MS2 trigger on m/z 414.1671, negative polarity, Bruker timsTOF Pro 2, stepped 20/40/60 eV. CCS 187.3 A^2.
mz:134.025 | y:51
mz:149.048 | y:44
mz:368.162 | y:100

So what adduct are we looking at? [M+HCOO]-
Formulas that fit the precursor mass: C20H23N3O4 (+0.1 ppm), C18H28FN3S2 (-5.3 ppm), C13H23ClF3N7 (+9.1 ppm); 66 CHNOPSFCl formulas within 10 ppm
Determine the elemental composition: C20H23N3O4
Peak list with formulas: 368.162 C20H22N3O4-, 149.048 C8H7NO2-, 134.025 C7H4NO2-
So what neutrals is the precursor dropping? CH2O2 (formic acid from the adduct) to 368.162
Total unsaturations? 11
What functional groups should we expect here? amide, alcohol, benzene ring, imidazole
Deduced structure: CCn1c(=O)n(CC(O)COc2ccc(NC(C)=O)cc2)c2ccccc21
